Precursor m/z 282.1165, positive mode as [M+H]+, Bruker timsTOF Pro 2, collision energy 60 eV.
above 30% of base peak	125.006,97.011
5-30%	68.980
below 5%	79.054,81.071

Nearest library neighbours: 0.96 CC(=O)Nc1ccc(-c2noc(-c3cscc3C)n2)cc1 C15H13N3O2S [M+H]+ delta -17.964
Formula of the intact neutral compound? C14H19NO3S
State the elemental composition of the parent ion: C14H20NO3S+
What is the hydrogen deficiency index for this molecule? 6
In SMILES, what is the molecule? Cc1cscc1C(=O)N1CCCCC1CCC(=O)O
